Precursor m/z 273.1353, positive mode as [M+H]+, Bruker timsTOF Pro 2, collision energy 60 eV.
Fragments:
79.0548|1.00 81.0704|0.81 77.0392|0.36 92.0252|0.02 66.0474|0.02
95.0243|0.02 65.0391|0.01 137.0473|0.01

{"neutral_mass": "272.1273", "formula": "C14H16N4O2", "smiles": "CCOc1cnc(-c2noc(C3CC=CCC3)n2)cn1"}
